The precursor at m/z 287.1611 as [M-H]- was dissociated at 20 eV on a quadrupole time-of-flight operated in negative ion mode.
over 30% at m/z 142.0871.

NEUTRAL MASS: 288.1685
CANDIDATE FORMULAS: C13H24N2O5 (-0.5 ppm), C16H29ClS (+1.8 ppm), C9H20N8O3 (+8.8 ppm); 15 CHNOPSFCl formulas within 10 ppm
FORMULA: C13H24N2O5
PRECURSOR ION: C13H23N2O5-
FRAGMENTS: 142.0871 C7H12NO2-
RDBE: 3
NAME: 1-[(1,3-dimethoxypropan-2-yl)carbamoyl]-4-methylpiperidine-3-carboxylic acid
SMILES: COCC(COC)NC(=O)N1CCC(C)C(C(=O)O)C1
